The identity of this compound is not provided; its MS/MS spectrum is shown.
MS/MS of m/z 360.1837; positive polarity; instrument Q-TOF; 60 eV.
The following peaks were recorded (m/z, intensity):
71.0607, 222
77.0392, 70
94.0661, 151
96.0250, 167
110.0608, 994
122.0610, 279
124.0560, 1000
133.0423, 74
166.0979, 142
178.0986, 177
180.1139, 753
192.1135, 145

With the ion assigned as [M+H]+, the free molecule has mass 360.1837 - 1.0073 = 359.1764.
52 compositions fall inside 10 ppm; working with C18H22FN5O2 (+1.9 ppm; RDBE 10).
Working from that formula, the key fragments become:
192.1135 C10H14N3O+, loss of C8H9FN2O
166.0979 C8H12N3O+, loss of C10H11FN2O
124.0560 C7H7FN+, loss of C11H16N4O2
96.0250 C5H3FN+, loss of C13H20N4O2
Substructure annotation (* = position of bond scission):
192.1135 *CCC(C*)c1cc(O)nc(N(C)C)n1
124.0560 *CCc1cncc(F)c1
96.0250 *c1cncc(F)c1
The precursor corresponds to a C18H22FN5O2 species with structure n1c(O)cc(C2CCN(C(=O)CCc3cncc(F)c3)C2)nc1N(C)C.
